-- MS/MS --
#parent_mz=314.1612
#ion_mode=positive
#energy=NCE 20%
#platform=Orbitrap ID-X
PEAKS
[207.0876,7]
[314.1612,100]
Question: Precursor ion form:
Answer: [M+H]+
Question: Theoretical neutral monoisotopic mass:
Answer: 313.1539
Question: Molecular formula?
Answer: C16H19N5O2
Question: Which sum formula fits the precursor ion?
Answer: C16H20N5O2+
Question: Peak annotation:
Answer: 207.0876 C9H11N4O2+
Question: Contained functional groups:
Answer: amide; benzene ring; morpholine; pyrimidine
Question: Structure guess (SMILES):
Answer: Nc1nc(N2CCOCC2)ncc1C(=O)NCc1ccccc1
Question: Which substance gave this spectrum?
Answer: 4-AMINO-N-BENZYL-2-(MORPHOLIN-4-YL)PYRIMIDINE-5-CARBOXAMIDE
